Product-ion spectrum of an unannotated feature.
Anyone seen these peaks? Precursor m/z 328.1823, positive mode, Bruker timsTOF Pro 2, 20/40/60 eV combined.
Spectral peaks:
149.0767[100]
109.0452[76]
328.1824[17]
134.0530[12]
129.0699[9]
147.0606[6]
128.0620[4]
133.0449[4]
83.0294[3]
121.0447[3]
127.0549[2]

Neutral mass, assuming [M+H]+: 328.1823 - 1.0073 = 327.1750 Da.
Mass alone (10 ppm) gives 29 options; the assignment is C19H22FN3O, error +1.0 ppm, RDBE 10.
Reading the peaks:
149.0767 C10H10F+, loss of C9H13N3O
147.0606 C10H8F+, loss of C9H15N3O
134.0530 C9H7F+, loss of C10H16N3O
133.0449 C9H6F+, loss of C10H17N3O
129.0699 C10H9+, loss of C9H14FN3O
109.0452 C7H6F+, loss of C12H17N3O; fluorobenzyl
Top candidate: 2-{[cyclopropyl(4-fluorophenyl)methyl](methyl)amino}-N-[(pyridin-3-yl)methyl]acetamide, C19H22FN3O, SMILES CN(CC(=O)NCc1cccnc1)C(c1ccc(F)cc1)C1CC1
